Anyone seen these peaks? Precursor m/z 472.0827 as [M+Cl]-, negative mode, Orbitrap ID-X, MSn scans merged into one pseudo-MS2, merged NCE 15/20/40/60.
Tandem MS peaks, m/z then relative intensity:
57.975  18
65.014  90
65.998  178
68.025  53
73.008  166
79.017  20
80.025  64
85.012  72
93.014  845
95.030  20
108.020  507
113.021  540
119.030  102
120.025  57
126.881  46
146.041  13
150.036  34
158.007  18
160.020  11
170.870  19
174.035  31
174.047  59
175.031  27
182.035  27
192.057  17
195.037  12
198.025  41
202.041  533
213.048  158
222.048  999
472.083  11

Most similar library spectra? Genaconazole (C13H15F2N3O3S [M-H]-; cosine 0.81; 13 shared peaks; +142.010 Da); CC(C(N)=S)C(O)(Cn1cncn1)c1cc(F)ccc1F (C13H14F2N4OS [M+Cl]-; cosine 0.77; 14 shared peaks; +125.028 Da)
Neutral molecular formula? C22H17F2N5OS
Interpreted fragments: 113.021 C6H3F2-; 108.020 C4H2N3O-; 93.014 C6H2F-; 73.008 C6H-; 65.014 C3HN2-
Can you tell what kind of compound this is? Benzenoids > Benzene and substituted derivatives > Phenylpropanes
Functional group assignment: alcohol, nitrile, benzene ring, thiazole, aryl fluoride
Give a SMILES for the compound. CC(c1nc(-c2ccc(C#N)cc2)cs1)C(O)(Cn1cncn1)c1cc(F)ccc1F
Name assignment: Isavuconazole
